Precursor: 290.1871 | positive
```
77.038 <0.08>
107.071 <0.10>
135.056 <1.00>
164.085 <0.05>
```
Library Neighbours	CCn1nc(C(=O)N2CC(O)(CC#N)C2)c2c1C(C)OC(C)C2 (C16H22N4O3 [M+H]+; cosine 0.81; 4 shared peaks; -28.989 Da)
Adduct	[M+H-NH3]+
Candidate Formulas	C13H27FN4O3 (-1.1 ppm), C16H26N4O2 (+2.6 ppm), C14H31N2O3P (-2.8 ppm), C16H34OS2 (+4.1 ppm), C9H23FN10O (+7.6 ppm); 11 CHNOPSFCl formulas within 10 ppm
Formula	C16H26N4O2
Precursor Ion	C16H24N3O2+
Smiles	CC(C)N(CC(N)=O)C(=O)c1cc(C2CC2)n(C(C)(C)C)n1
Instrument	Bruker timsTOF Pro 2
Collision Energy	40 eV
Ccs	176.3
